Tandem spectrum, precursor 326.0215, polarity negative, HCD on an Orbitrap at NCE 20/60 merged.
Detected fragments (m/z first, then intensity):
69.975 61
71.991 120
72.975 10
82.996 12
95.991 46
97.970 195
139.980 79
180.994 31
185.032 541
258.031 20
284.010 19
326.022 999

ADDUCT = [M-H]-
PRECURSOR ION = C13H7F3N3O2S-
FORMULA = C13H8F3N3O2S
SMILES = c1(C(F)(F)F)cccc(Nc2nc3[nH]c(O)cc(=O)c3s2)c1
